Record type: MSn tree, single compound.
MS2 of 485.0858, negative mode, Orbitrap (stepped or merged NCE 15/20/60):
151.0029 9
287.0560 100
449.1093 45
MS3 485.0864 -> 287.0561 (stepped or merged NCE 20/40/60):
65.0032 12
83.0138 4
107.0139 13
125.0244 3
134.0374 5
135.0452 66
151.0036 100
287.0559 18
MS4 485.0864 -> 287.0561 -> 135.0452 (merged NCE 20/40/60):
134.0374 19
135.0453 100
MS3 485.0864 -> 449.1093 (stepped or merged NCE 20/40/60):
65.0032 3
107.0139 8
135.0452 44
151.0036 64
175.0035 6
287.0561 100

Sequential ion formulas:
C21H22ClO11- -(C6H11ClO5)-> C15H11O6- -(C7H4O4)-> C8H7O2-
C21H22ClO11- -(ClH)-> C21H21O11-
ADDUCT: [M+Cl]-
FORMULA: C21H22O11
CLASS: Flavonoid glycosides
NP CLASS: Shikimates and Phenylpropanoids / Flavonoids
SMILES: c1(O)ccc(C2CC(=O)c3c(O)cc(OC4OC(CO)C(O)C(O)C4O)cc3O2)cc1O
NAME: Eriodictyol-7-O-glucoside
